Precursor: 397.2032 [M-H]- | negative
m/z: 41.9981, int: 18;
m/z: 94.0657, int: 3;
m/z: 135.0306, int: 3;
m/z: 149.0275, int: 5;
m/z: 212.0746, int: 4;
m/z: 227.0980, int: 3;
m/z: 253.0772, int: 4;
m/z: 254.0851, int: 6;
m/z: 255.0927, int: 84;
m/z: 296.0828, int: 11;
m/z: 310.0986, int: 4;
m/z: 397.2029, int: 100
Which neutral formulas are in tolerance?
C22H35FOS2 (-2.2 ppm), C12H31ClN10OS (+3.3 ppm), C22H27FN4O2 (-3.3 ppm); 34 CHNOPSFCl formulas within 5 ppm
Based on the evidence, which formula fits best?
C22H27FN4O2
Key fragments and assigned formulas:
227.0980 C14H12FN2-; 212.0746 C13H9FN2-; 94.0657 C6H8N-; 41.9981 CNO-
Which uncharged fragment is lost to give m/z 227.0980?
C8H14N2O2
Marker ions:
41.9981 = cyanate
So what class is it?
Organoheterocyclic compounds > Indoles and derivatives > Indolines
Proposed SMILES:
CCN(CC)CCNC(=O)c1c(C)[nH]c(C=C2C(=O)Nc3ccc(F)cc32)c1C
Name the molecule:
Sunitinib
Instrument:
Orbitrap ID-X
Collision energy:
merged NCE 20/45/60
